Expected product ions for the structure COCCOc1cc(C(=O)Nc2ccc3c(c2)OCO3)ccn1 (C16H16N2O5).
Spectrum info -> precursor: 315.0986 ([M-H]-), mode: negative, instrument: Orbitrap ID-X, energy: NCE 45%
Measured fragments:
41.998 6 CNO-
92.050 3 C6H6N-
93.021 13 C5H3NO-
94.029 29 C5H4NO-
106.029 5 C6H4NO-
107.037 11 C6H5NO-
118.029 4 C7H4NO-
132.008 5 C7H2NO2-
134.024 100 C7H4NO2-
162.019 5 C8H4NO3-
185.047 3
227.045 8 C12H7N2O3-
228.053 14 C12H8N2O3-
229.061 7 C12H9N2O3-
286.095 27 C15H14N2O4-
287.103 9 C15H15N2O4-
